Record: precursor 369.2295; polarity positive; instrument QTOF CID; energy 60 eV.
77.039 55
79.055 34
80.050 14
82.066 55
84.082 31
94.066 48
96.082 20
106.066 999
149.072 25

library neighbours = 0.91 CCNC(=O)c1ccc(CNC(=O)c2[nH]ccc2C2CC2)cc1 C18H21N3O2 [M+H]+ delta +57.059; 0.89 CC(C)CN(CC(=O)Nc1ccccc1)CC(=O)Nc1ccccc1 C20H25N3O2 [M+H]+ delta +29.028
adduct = [M+H]+
neutral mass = 368.2212
candidate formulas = C21H28N4O2 (+2.7 ppm), C21H36OS2 (+4.0 ppm), C13H32N6O4S (+4.5 ppm); 38 CHNOPSFCl formulas within 10 ppm
formula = C21H28N4O2
diagnostic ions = 84.082 = tetrahydropyridinium (piperidine type), 77.039 = phenyl
smiles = CC(C)C(=O)Nc1ccc(CNC(=O)N2CCC(n3cccc3)CC2)cc1
